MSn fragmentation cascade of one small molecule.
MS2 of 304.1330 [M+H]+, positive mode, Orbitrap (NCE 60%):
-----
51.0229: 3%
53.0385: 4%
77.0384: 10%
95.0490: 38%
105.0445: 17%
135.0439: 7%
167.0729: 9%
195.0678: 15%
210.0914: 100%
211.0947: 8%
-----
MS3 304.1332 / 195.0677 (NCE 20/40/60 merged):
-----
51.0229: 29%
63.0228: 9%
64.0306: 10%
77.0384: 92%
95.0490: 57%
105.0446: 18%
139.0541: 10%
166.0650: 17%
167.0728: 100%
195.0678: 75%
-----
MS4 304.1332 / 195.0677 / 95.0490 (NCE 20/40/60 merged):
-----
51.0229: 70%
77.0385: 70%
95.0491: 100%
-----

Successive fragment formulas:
C20H18NO2+, minus C7H9O gives C13H9NO+, minus C7H2N gives C6H7O+
Formula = C20H17NO2
Smiles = COc1ccc(C(=Nc2ccccc2)Oc2ccccc2)cc1
